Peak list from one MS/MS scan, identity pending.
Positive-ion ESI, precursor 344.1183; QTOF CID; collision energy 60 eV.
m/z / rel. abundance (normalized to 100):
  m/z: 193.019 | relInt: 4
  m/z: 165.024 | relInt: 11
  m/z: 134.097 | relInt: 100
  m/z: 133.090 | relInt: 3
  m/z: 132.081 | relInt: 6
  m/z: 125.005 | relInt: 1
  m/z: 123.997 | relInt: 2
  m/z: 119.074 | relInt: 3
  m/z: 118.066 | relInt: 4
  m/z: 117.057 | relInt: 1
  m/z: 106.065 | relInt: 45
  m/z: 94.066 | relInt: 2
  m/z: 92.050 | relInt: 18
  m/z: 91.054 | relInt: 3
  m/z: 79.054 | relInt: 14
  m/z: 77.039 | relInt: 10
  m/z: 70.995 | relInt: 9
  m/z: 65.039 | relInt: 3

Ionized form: [M+H]+. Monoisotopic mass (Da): 343.1103. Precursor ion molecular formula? C16H18N5O2S+. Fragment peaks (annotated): 165.024 C6H5N4S+, 134.097 C9H12N+, 106.065 C7H8N+, 92.050 C6H6N+, 77.039 C6H5+. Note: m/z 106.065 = C7H8N+. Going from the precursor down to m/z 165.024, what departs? C10H13NO2. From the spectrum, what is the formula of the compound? C16H17N5O2S. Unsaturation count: 11. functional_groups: ester, pyridine, thiazole. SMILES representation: c1(C)nc(-c2nnc[nH]2)sc1C(=O)OCCCc1cccc(C)n1.
